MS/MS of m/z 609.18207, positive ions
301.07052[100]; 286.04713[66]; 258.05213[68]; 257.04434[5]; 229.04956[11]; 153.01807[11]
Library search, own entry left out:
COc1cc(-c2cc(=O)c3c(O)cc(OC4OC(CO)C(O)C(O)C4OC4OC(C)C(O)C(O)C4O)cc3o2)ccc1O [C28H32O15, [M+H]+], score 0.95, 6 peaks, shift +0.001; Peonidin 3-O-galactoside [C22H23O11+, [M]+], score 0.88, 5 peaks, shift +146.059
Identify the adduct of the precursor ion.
[M+H]+
Molecular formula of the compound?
C28H32O15
Diagnostic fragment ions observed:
153.01807 = flavonoid A-ring RDA ion (1,3A+)
What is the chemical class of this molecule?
Phenylpropanoids and polyketides / Flavonoids
Proposed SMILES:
COc1ccc(-c2cc(=O)c3c(O)cc(OC4OC(CO)C(O)C(O)C4OC4OC(C)C(O)C(O)C4O)cc3o2)cc1O
Common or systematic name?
Neodiosmin
In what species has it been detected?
Citrus maxima, Citrus reticulata, Citrus deliciosa, among others
Which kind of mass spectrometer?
Orbitrap ID-X, MSn scans merged into one pseudo-MS2
CE:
NCE 20/30/40/60 merged
